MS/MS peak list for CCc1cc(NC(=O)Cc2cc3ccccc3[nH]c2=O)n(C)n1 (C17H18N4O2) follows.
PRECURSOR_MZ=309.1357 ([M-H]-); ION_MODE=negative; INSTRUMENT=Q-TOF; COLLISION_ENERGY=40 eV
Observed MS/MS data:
• 109.0643=3
• 124.0878=5 C6H10N3-
• 130.0662=6 C9H8N-
• 156.0459=5 C10H6NO-
• 157.0532=3
• 158.0611=100 C10H8NO-
• 184.0408=54 C11H6NO2-
Ion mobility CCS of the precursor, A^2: 178.2
